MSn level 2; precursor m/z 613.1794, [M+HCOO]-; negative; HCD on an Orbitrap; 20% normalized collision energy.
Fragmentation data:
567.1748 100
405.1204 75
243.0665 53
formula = C26H32O14
groups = phenol; alcohol; glycoside; benzene ring
name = Mulberroside A
smiles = OCC1OC(Oc2cc(O)cc(C=Cc3ccc(OC4OC(CO)C(O)C(O)C4O)cc3O)c2)C(O)C(O)C1O
